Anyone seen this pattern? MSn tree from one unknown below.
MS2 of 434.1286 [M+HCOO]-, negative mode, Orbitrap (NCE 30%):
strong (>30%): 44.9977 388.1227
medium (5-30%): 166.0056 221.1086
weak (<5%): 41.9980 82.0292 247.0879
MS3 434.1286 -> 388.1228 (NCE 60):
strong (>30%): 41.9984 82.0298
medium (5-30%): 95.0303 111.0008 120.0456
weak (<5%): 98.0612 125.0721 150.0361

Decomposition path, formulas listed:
C21H22ClFN3O4- -(CH2O2)-> C20H20ClFN3O2-
formula: C20H21ClFN3O2
smiles: O=C(NCc1ccc(Cl)cc1)NCC1CC(=O)N(Cc2ccc(F)cc2)C1
